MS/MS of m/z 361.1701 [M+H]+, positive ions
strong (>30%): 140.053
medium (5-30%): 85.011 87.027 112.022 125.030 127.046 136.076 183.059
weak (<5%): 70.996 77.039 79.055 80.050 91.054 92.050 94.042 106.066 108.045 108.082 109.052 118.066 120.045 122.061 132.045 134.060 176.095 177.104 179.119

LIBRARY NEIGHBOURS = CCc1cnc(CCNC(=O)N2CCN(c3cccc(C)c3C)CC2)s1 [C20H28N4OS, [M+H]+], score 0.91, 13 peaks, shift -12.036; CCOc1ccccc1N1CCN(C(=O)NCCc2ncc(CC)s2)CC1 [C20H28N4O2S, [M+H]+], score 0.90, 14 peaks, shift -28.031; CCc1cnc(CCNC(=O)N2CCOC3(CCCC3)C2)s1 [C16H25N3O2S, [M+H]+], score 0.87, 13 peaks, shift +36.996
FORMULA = C18H24N4O2S
SMILES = CCc1cnc(CCNC(=O)N2CCN(c3ccccc3O)CC2)s1
INSTRUMENT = Bruker timsTOF Pro 2
COLLISION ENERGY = 60 eV
CCS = 194.4
